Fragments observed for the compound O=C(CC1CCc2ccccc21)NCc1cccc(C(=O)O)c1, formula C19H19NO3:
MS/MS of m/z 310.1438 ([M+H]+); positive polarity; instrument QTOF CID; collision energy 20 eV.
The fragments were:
117.0702:506 119.0494:72 129.0702:85 131.0861:283 134.0602:61 135.0444:152 136.0762:255 152.0710:148 157.0649:49 176.0712:59 233.0971:25 250.1240:28 292.1340:999 310.1446:476
